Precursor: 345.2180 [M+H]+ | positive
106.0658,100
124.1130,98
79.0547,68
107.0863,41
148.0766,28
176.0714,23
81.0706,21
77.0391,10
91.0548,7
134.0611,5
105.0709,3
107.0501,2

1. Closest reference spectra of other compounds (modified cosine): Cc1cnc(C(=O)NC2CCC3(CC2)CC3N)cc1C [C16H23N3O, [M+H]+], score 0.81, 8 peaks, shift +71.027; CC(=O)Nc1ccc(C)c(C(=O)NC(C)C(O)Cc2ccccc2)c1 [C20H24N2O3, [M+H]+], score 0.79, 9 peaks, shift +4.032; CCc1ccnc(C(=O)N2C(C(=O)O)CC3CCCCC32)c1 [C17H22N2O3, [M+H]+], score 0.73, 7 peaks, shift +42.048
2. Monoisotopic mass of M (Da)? 344.2100
3. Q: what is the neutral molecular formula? C20H28N2O3
4. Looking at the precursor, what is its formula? C20H29N2O3+
5. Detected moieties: amide, benzene ring
6. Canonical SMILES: CCOC1CC(NC(=O)Cc2ccc(NC(C)=O)cc2)C12CCCC2
7. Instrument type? Bruker timsTOF Pro 2
8. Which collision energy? 40 eV
9. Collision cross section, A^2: 189.6
